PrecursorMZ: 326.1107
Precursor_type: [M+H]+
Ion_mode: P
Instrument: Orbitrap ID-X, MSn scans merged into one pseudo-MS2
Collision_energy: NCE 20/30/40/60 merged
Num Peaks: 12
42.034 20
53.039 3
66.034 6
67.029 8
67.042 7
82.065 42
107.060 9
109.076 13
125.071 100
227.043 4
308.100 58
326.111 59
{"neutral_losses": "H2O (water) to 308.100", "formula": "C15H14F3N3O2", "smiles": "COc1ccc(C(F)(F)F)cc1NC(=O)c1nc(C)cc(C)n1"}
